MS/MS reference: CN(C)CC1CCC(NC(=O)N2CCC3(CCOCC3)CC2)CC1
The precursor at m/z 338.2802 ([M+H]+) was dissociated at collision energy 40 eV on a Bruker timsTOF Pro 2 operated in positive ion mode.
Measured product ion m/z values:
mass,Abundance,Annotation
95.0865,21,C7H11+
140.1080,12,C8H14NO+
152.1077,10,C9H14NO+
156.1392,53,C9H18NO+
182.1186,38,C10H16NO2+
183.1501,100,C10H19N2O+
199.1451,16,C10H19N2O2+
293.2238,9,C17H29N2O2+
